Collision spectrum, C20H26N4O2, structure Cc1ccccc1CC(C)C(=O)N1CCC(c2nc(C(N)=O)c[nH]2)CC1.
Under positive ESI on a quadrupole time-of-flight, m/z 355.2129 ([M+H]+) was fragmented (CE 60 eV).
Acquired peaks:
strong (>30%): 178.0979 [C9H12N3O+] 105.0703 [C8H9+]
medium (5-30%): 176.0824 [C9H10N3O+] 150.0670 [C7H8N3O+] 122.0724 [C6H8N3+] 103.0548 [C8H7+] 79.0549 [C6H7+] 77.0393 [C6H5+]
Ion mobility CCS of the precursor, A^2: 182.5
